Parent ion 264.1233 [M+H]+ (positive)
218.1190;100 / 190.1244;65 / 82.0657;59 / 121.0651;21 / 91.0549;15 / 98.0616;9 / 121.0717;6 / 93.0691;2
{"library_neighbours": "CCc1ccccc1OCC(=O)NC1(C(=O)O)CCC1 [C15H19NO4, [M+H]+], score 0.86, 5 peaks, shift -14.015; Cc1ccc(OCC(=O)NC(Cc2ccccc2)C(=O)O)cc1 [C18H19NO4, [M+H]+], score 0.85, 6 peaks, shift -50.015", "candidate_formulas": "C14H17NO4 (+1.0 ppm), C7H17N7O2S (-1.6 ppm), C11H18FNO5 (-3.3 ppm), C12H14FN5O (-8.4 ppm); 14 CHNOPSFCl formulas within 10 ppm", "formula": "C14H17NO4", "precursor_ion": "C14H18NO4+", "name": "1-[2-(2-methylphenoxy)acetamido]cyclobutane-1-carboxylic acid", "smiles": "C1CCC1(NC(=O)COc1ccccc1C)C(=O)O", "instrument": "Bruker timsTOF Pro 2", "collision_energy": "20 eV", "ccs": "159.9"}
